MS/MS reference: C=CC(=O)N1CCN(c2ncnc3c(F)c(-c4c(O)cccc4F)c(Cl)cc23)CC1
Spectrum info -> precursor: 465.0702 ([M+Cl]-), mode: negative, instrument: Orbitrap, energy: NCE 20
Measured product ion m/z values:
> 96.045=4
> 112.985=9
> 312.034=2
> 409.086=100
